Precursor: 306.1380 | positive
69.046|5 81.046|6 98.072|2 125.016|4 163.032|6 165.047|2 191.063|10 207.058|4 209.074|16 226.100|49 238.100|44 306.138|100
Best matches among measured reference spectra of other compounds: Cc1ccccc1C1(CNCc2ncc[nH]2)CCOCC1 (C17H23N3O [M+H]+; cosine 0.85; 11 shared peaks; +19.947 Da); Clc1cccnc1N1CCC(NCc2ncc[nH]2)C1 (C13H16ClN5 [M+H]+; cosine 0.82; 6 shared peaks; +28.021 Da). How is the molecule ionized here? [M+H]+. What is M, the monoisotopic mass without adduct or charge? 305.1295. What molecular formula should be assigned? C16H20ClN3O. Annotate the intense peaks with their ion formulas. 238.100 C13H17ClNO+, 226.100 C12H17ClNO+, 209.074 C12H14ClO+, 207.058 C12H12ClO+, 191.063 C12H12Cl+, 163.032 C10H8Cl+, 81.046 C4H5N2+, 69.046 C3H5N2+. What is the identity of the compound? {[4-(2-chlorophenyl)oxan-4-yl]methyl}[(1H-imidazol-2-yl)methyl]amine. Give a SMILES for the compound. Clc1ccccc1C1(CNCc2ncc[nH]2)CCOCC1. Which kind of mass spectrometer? Bruker timsTOF Pro 2. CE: 20 eV.
